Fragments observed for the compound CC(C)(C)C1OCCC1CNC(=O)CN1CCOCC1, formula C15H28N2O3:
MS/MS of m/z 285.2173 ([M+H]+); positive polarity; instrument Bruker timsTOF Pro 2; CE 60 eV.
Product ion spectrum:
Abundant (above 30% of base peak): [100.076 [C5H10NO+]]
Less abundant (5-30%): [70.065 [C4H8N+], 72.081 [C4H10N+]]
